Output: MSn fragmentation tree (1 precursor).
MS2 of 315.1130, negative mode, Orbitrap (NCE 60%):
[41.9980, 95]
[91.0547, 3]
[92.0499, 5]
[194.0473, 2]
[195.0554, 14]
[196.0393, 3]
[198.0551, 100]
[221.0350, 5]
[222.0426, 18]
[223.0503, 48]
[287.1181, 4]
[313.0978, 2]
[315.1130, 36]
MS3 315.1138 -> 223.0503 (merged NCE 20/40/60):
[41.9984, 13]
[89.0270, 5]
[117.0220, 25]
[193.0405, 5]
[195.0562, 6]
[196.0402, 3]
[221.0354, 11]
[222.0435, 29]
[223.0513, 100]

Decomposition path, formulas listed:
C20H15N2O2- -(C7H8)-> C13H7N2O2-
Q: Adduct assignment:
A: [M-H]-
Q: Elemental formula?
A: C20H16N2O2
Q: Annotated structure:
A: Cc1cccc(C(=O)Nc2ccc(C(=O)c3ccncc3)cc2)c1
Q: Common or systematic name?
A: N-(4-isonicotinoylphenyl)-3-methylbenzamide
